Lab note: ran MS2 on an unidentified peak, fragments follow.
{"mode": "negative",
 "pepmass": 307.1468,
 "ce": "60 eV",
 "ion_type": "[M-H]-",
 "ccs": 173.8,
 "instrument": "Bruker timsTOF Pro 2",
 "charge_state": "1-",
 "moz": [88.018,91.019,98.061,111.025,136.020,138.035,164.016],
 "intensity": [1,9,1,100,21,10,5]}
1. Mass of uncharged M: 308.1536
2. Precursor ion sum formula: C16H20FN2O3-
3. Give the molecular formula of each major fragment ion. 136.020 C7H3FNO-; 111.025 C6H4FO-; 91.019 C6H3O-
4. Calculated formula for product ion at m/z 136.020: C7H3FNO-
5. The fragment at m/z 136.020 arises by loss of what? C9H17NO2
6. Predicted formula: C16H21FN2O3
7. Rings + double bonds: 7
8. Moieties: urea, benzene ring, morpholine, aryl fluoride
9. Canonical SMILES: CC1CN(C(=O)NC2CCOc3ccc(F)cc32)C(C)CO1
